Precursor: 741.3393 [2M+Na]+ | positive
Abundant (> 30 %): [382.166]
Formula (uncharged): C18H22FN5O2
MS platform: Bruker timsTOF Pro 2
Which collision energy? 20/40/60 eV combined
CCS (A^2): 287.0
